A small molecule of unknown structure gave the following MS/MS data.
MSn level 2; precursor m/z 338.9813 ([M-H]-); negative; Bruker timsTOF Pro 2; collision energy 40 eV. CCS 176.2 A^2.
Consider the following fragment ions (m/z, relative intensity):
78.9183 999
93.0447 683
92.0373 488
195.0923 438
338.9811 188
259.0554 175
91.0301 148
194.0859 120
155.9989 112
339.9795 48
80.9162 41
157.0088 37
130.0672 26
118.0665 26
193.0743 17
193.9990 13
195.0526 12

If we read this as [M-H]-, the neutral should be 338.9813 + 1.0073 = 339.9886 Da.
Allowing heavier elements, C13H13BrN2O2S fits at +1.4 ppm (RDBE 8).
Given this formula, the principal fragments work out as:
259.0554 C13H11N2O2S-, loss of hydrogen bromide (BrH)
93.0447 C5H5N2-, loss of C8H7BrO2S
92.0373 C5H4N2-, loss of C8H8BrO2S
91.0301 C5H3N2-, loss of C8H9BrO2S
78.9183 Br-, loss of C13H12N2O2S; bromide
These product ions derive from Cc1cc(Br)c(S(=O)(=O)Nc2cccnc2)cc1C, molecular formula C13H13BrN2O2S.
